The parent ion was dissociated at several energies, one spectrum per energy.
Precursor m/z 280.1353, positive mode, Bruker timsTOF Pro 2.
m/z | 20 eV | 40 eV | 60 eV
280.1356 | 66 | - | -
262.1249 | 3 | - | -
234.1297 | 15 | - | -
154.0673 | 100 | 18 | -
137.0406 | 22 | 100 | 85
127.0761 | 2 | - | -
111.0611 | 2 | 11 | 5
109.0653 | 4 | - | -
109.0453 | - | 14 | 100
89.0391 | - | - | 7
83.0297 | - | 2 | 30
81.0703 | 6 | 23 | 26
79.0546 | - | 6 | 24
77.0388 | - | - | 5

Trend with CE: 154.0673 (C8H9FNO+) dominant early, 109.0453 (C7H6F+) dominant late.
The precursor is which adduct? [M+H]+. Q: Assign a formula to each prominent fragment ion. 234.1297 C14H17FNO+; 154.0673 C8H9FNO+; 137.0406 C8H6FO+; 111.0611 C7H8F+; 109.0453 C7H6F+; 81.0703 C6H9+; 79.0546 C6H7+. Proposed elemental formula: C15H18FNO3. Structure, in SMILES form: Cc1ccc(C(=O)NC2CCC(C(=O)O)CC2)c(F)c1.
